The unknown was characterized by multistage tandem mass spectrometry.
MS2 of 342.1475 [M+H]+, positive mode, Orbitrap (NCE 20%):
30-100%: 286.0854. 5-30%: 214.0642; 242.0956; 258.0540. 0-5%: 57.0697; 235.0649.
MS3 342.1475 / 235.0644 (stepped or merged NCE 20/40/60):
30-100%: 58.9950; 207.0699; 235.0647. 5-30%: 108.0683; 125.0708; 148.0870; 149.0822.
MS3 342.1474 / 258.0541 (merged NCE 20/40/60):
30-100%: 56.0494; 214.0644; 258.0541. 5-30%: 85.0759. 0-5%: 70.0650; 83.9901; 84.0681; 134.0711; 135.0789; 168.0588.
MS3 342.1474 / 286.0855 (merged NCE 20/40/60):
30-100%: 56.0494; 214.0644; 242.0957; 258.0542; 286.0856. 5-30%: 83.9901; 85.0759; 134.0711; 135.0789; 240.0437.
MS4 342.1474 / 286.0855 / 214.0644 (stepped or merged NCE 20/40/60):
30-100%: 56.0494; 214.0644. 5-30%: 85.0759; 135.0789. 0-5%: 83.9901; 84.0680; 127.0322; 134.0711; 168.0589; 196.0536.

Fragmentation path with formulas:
C15H24N3O4S+, minus C6H12 gives C9H12N3O4S+
C15H24N3O4S+, minus C4H8 gives C11H16N3O4S+, minus C3H4O2 gives C8H12N3O2S+
1. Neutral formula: C15H23N3O4S
2. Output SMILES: CCOC(=O)c1csc(N2CCN(C(=O)OC(C)(C)C)CC2)n1
